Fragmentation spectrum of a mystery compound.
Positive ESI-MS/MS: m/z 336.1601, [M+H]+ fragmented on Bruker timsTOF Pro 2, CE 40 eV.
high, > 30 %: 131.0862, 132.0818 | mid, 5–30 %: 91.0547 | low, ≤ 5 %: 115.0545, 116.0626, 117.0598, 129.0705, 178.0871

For [M+H]+ the neutral molecule weighs 336.1601 - 1.0073 = 335.1528.
formula_candidates=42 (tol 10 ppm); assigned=C21H21NO3; error=+2.0 ppm; rdbe=12
The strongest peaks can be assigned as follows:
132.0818 C9H10N+, loss of C12H12O3
131.0862 C10H11+, loss of C11H11NO3
116.0626 C9H8+, loss of C12H14NO3
91.0547 C7H7+, loss of C14H15NO3; benzyl/tropylium
The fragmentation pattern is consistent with O=C(O)C1CCN(C(=O)Cc2ccc3c(c2)CCC3)c2ccccc21, formula C21H21NO3.
